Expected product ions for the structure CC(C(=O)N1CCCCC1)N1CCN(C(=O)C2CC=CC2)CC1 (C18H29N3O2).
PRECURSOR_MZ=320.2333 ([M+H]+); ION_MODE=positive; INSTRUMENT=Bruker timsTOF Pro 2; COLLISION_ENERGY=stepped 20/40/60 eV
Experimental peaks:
> 30 %: 207.1498 [C12H19N2O+] 113.1077 [C6H13N2+] 320.2341 [C18H30N3O2+]
5–30 %: 67.0546 [C5H7+] 164.1072 [C10H14NO+]
≤ 5 %: 70.0656 [C4H8N+] 138.0916 [C8H12NO+] 226.1917 [C12H24N3O+]
CCS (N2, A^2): 184.4
